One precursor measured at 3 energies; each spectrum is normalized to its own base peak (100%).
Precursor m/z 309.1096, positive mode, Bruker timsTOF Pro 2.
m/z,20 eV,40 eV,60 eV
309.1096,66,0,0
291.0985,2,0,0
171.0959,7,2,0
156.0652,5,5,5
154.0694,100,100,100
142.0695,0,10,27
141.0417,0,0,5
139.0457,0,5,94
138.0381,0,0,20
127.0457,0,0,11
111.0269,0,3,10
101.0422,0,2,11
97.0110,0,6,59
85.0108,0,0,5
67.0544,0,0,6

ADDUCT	[M+H]+
FORMULA	C15H20N2OS2
SMILES	N(CCc1nc(CC)c(C)s1)C(=O)CCc1ccsc1
NAME	N-[2-(4-ethyl-5-methyl-1,3-thiazol-2-yl)ethyl]-3-(thiophen-3-yl)propanamide
